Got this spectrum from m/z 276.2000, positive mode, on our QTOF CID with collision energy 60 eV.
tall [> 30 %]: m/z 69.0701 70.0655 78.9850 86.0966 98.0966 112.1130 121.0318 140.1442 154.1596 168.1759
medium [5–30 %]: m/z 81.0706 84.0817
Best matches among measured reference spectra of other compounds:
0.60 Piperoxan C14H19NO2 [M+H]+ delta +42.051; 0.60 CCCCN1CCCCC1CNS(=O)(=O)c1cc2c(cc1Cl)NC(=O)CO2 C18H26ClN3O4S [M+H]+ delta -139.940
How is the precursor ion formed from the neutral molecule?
[M+H]+
Formulas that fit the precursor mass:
C12H23F2N5 (+2.1 ppm), C14H29NO2S (+3.0 ppm)
Assigned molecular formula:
C14H29NO2S
Deduced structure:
C(CN1CCCC(C(C)(C)C)CC1)CS(C)(=O)=O
